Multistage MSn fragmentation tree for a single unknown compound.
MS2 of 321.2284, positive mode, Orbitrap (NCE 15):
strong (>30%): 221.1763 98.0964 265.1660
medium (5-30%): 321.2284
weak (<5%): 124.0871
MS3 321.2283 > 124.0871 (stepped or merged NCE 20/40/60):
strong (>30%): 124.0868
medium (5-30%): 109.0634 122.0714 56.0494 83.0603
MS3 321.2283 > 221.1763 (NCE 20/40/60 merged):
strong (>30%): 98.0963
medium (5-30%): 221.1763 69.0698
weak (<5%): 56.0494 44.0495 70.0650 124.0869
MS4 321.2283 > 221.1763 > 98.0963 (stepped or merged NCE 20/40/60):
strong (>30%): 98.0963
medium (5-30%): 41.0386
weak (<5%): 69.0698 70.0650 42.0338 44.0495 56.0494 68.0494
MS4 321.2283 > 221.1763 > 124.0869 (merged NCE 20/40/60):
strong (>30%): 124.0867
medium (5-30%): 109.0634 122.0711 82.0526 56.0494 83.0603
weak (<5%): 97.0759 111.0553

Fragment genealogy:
C17H29N4O2+ -(C11H19NO2)-> C6H10N3+
C17H29N4O2+ -(C5H8O2)-> C12H21N4+ -(C6H9N3)-> C6H12N+
C17H29N4O2+ -(C5H8O2)-> C12H21N4+ -(C6H11N)-> C6H10N3+
{"adduct": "[M+H]+", "formula": "C17H28N4O2", "smiles": "Cc1cnc(N(C)CC2CCN(C(=O)OC(C)(C)C)CC2)nc1"}
